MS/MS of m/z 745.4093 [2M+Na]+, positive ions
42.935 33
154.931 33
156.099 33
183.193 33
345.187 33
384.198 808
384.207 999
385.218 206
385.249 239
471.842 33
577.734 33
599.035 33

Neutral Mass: 361.2114
Formula: C18H27N5O3
Instrument: Bruker timsTOF Pro 2
Collision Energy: 40 eV
Ccs: 257.3
